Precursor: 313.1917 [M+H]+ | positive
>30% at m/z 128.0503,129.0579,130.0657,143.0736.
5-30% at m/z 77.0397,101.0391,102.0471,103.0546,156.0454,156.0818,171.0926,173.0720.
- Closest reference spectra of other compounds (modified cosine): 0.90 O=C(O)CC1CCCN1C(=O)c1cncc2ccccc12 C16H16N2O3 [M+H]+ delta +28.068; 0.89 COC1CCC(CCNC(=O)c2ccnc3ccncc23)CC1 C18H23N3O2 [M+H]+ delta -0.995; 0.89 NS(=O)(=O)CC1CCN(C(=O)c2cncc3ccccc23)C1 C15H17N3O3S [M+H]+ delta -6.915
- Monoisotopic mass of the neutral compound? 312.1838
- Possible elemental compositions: C12H24N8S (-0.1 ppm), C19H24N2O2 (+2.1 ppm), C9H22F2N8O2 (+3.3 ppm), C13H26F2N2O4 (-5.3 ppm), C11H29ClN6S (-6.0 ppm); 26 CHNOPSFCl formulas within 10 ppm
- Suggest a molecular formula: C19H24N2O2
- Write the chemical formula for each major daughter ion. 173.0720 C10H9N2O+, 171.0926 C11H11N2+, 156.0454 C10H6NO+, 130.0657 C9H8N+, 129.0579 C9H7N+, 128.0503 C9H6N+, 77.0397 C6H5+
- What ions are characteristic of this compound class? 77.0397 = phenyl
- Groups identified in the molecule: amide; alcohol; benzene ring; pyridine; pyrrolidine
- Which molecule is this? [1-(isoquinoline-4-carbonyl)-2-(2-methylpropyl)pyrrolidin-2-yl]methanol
- Elucidated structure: CC(C)CC1(CO)CCCN1C(=O)c1cncc2ccccc12
- Instrument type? Bruker timsTOF Pro 2
- Energy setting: 60 eV
- CCS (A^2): 176.9
